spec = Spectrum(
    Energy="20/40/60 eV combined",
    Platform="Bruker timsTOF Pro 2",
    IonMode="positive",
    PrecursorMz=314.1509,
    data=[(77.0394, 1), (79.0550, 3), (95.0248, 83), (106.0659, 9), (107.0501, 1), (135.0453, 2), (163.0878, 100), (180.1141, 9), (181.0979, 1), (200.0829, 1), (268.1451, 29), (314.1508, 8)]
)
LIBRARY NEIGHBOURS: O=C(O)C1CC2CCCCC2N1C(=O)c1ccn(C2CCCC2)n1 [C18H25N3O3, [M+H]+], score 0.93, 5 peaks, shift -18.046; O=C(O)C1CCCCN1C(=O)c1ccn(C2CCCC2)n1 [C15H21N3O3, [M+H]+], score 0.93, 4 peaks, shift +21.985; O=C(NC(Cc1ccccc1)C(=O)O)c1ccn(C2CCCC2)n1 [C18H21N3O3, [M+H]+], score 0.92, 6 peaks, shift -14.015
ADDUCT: [M+H]+
CANDIDATE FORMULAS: C10H19N9OS (+0.9 ppm), C9H21ClFN7O2 (+2.2 ppm), C17H19N3O3 (+3.1 ppm), C15H16FN7 (-4.8 ppm), C11H20N7O2P (+6.4 ppm); 34 CHNOPSFCl formulas within 10 ppm
FORMULA: C17H19N3O3
FRAGMENTS: 268.1451 C16H18N3O+; 180.1141 C9H14N3O+; 163.0878 C9H11N2O+; 106.0659 C7H8N+; 95.0248 C4H3N2O+
NEUTRAL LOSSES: CH2O2 (formic acid (or H2O + CO)) to 268.1451
SMILES: O=C(NC(C(=O)O)c1ccccc1)c1ccn(C2CCCC2)n1
